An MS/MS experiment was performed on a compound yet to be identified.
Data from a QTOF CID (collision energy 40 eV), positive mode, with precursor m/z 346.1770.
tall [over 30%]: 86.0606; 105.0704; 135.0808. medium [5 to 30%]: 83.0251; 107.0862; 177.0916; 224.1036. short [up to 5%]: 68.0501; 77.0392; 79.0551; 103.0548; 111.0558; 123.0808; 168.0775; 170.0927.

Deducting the [M+H]+ adduct from the precursor gives 346.1770 - 1.0073 = 345.1697 Da.
48 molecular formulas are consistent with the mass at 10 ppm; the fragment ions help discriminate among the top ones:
C15H24FN3O5 -0.8 ppm, 96%
C18H23N3O4 +2.5 ppm, 96%
C13H24ClN7O2 +5.0 ppm, 96%
C12H24N7O3P +5.5 ppm, 98%
Rather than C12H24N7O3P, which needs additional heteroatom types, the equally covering C18H23N3O4 is selected (+2.5 ppm, RDBE 9).
How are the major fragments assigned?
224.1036 C10H14N3O3+, loss of C8H10O
177.0916 C11H13O2+, loss of C7H11N3O2
135.0808 C9H11O+, loss of C9H13N3O3
107.0862 C8H11+, loss of C10H13N3O4
105.0704 C8H9+, loss of C10H15N3O4
86.0606 C4H8NO+, loss of C14H16N2O3
83.0251 C3H3N2O+, loss of C15H21NO3
Here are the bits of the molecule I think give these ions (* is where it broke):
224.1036 *CCC(=O)N1CC(O)CC1c1nc(C)no1
177.0916 *C(=O)CCOc1ccc(C)cc1C
135.0808 *COc1ccc(C)cc1C
107.0862 *c1ccc(C)cc1C
The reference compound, C(CC(=O)N1CC(O)CC1c1nc(C)no1)Oc1ccc(C)cc1C, has the formula C18H23N3O4.
